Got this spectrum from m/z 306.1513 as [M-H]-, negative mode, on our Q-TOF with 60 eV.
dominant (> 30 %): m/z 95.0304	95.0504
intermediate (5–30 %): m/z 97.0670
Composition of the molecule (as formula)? C17H22FNO3. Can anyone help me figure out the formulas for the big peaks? 97.0670 C6H9O-; 95.0504 C6H7O-; 95.0304 C6H4F-. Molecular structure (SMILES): O=C(O)C(c1ccc(F)cc1)N1CCC2(O)CCCCC2C1.
